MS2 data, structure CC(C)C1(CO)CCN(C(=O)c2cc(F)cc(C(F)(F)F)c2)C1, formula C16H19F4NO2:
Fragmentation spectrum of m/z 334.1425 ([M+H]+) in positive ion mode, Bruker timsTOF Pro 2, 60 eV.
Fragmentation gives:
{"moz": [113.020, 143.011, 163.017, 191.012], "y": [23, 29, 999, 230]}
Collision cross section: 173.3
